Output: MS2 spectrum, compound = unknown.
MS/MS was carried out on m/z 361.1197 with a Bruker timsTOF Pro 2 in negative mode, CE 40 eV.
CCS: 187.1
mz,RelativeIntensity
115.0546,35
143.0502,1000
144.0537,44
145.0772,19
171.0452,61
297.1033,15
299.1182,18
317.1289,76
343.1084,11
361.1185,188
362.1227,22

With [M-H]- as the ion type, we get M = 361.1197 + 1.0073 = 362.1270.
Neutral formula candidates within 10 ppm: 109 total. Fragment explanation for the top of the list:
C21H18N2O4 +0.9 ppm, 98%
C11H16F2N8O4 +2.0 ppm, 98%
C18H19FN2O5 -2.3 ppm, 98%
C15H19N6O3P +3.7 ppm, 98%
Result: C21H18N2O4 (+0.9 ppm, RDBE 14). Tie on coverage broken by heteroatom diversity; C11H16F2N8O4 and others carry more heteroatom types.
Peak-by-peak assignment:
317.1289 C20H17N2O2-, loss of carbon dioxide (CO2)
171.0452 C11H7O2-, loss of C10H10N2O2
143.0502 C10H7O-, loss of C11H10N2O3
115.0546 C9H7-, loss of C12H10N2O4
Explained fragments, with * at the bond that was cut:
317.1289 *CCN(*)c1cccc(CNC(=O)c2cc3ccccc3cc2O)c1
171.0452 *C(=O)c1cc2ccccc2cc1O
143.0502 *c1cc2ccccc2cc1O
Assigned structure O=C(NCc1cccc(N2CCOC2=O)c1)c1cc2ccccc2cc1O; molecular formula C21H18N2O4.
